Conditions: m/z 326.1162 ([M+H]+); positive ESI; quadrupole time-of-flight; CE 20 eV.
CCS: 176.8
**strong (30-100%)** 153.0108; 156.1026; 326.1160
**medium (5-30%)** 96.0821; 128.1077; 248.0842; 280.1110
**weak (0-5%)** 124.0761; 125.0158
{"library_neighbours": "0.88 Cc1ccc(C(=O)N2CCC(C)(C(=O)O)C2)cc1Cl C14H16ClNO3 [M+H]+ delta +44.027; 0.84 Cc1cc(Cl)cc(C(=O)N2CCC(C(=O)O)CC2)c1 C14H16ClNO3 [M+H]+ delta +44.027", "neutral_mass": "325.1081", "candidate_formulas": "C16H20ClNO4 (+2.6 ppm), C10H12F5N7 (+4.6 ppm), C11H21Cl2N5O2 (+5.2 ppm), C15H15N7S (-6.3 ppm), C11H18ClF2N5O2 (-8.6 ppm); 54 CHNOPSFCl formulas within 10 ppm", "formula": "C16H20ClNO4", "fragments": "280.1110 C15H19ClNO2+; 248.0842 C14H15ClNO+; 156.1026 C8H14NO2+; 153.0108 C8H6ClO+; 128.1077 C7H14NO+; 124.0761 C7H10NO+; 96.0821 C6H10N+", "diagnostic_ions": "125.0158 = chlorobenzyl", "smiles": "COCC1(C(=O)O)CCN(C(=O)c2ccc(C)c(Cl)c2)CC1"}
